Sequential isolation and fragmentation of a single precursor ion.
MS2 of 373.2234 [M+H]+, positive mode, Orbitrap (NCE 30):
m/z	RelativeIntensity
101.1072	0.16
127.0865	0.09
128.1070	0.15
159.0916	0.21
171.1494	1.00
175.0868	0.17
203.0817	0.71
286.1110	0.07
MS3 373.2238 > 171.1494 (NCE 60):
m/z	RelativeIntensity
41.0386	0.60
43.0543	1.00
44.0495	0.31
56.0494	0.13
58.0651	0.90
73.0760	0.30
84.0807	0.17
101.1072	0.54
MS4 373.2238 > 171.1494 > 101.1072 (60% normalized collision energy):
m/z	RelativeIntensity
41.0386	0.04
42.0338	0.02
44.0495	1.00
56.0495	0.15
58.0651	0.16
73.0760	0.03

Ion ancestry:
C20H29N4O3+ -(C11H10N2O2)-> C9H19N2O+ -(C4H6O)-> C5H13N2+
Question: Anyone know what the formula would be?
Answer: C20H28N4O3
Question: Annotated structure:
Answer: CC(C)C(=O)N1CCCN(C(=O)Nc2ccccc2N2CCCC2=O)CC1
